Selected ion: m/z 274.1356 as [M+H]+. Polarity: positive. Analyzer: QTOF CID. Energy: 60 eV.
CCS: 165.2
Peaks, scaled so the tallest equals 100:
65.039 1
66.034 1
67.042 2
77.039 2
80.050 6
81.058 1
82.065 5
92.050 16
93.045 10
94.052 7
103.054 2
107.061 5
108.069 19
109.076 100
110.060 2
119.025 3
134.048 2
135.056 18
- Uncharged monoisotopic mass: 273.1277
- Determine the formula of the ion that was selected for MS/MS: C15H17FN3O+
- For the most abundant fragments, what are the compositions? 135.056 C7H7N2O+; 109.076 C6H9N2+; 108.069 C6H8N2+; 107.061 C6H7N2+; 94.052 C5H6N2+; 93.045 C5H5N2+; 92.050 C6H6N+; 80.050 C5H6N+
- What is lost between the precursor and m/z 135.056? C8H10FN
- Best-fit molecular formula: C15H16FN3O
- Resolved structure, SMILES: Cc1cnccc1NC(=O)NCCc1cccc(F)c1
